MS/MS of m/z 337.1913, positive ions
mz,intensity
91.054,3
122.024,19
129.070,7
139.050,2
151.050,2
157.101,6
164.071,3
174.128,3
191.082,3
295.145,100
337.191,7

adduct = [M+H]+
candidate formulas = C21H24N2O2 (+0.7 ppm), C13H25F5N2O2 (+1.2 ppm), C15H30Cl2N4 (-2.2 ppm), C18H25FN2O3 (-2.7 ppm); 17 CHNOPSFCl formulas within 5 ppm
formula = C21H24N2O2
fragments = 295.145 C18H19N2O2+, 174.128 C12H16N+, 157.101 C12H13+, 129.070 C10H9+, 122.024 C6H4NO2+, 91.054 C7H7+
neutral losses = C3H6 (propene) to 295.145
smiles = CC(C)Oc1ccc(C(=O)N2CC3(CC(c4ccccc4)C3)C2)cn1
instrument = Orbitrap ID-X
collision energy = 30% (normalized)
